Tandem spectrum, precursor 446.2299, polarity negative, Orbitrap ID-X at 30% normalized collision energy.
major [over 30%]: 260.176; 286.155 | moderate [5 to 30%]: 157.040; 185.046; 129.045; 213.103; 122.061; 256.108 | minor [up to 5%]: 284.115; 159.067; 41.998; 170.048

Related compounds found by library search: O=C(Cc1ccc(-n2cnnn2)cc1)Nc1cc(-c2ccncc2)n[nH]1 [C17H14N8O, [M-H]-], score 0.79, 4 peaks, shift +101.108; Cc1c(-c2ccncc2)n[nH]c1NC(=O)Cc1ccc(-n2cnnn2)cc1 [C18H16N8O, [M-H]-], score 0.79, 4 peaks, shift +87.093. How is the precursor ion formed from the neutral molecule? [M-H]-. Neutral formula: C24H29N7O2. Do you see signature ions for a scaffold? 41.998 = cyanate. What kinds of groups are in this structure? amide; aniline nitrogen; benzene ring; pyrrolidine. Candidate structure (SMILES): CCCC(NC(=O)Cc1ccc(-n2cnnn2)cc1)C(=O)Nc1cccc(N2CCCC2)c1.
